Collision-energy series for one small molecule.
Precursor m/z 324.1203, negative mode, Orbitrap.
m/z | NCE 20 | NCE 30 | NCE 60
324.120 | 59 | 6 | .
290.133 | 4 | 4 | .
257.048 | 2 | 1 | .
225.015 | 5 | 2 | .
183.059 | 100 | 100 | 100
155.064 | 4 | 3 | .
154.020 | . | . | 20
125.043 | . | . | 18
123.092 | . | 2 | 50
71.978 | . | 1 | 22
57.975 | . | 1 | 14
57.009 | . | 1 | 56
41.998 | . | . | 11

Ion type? [M-H]-
Identify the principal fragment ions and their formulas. 183.059 C8H11N2OS-; 154.020 C6H6N2OS-; 125.043 C7H9S-; 71.978 CN2S-; 57.975 CNS-; 57.009 CHN2O-; 41.998 CNO-
Formula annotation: C15H23N3OS2
Q: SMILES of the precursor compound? CCc1c(C(=O)NNC(=S)NC2CCCCC2)csc1C
What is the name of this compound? N-cyclohexyl-2-[(4-ethyl-5-methyl-3-thienyl)carbonyl]hydrazinecarbothioamide
